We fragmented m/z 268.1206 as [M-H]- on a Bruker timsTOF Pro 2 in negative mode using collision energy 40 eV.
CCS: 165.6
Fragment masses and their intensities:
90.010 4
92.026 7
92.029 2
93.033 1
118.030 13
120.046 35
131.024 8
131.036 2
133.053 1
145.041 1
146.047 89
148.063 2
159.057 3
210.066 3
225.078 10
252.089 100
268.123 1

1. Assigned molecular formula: C14H15N5O
2. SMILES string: COc1cccc(CNc2ncnc3c2cnn3C)c1
